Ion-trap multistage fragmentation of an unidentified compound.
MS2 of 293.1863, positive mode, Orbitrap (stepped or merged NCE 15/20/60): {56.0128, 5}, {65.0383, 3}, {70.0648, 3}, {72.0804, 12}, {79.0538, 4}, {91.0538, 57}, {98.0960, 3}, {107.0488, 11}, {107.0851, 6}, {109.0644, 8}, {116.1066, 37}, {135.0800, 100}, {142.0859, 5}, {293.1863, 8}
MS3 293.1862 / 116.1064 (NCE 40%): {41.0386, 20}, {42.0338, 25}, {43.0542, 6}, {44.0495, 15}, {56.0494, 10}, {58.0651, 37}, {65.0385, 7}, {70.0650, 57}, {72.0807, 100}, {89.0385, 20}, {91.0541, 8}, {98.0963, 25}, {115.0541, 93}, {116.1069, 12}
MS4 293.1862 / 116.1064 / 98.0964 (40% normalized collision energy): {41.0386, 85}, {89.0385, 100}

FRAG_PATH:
C16H25N2O3+, minus C10H11NO2 gives C6H14NO+, minus H2O gives C6H12N+
Question: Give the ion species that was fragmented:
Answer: [M+H]+
Question: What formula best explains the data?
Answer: C16H24N2O3
Question: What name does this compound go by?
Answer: N-[(2-ethoxyphenyl)methyl]-2-methyl-1,4-oxazepane-4-carboxamide
Question: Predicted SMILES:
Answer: CCOc1ccccc1CNC(=O)N1CCCOC(C)C1
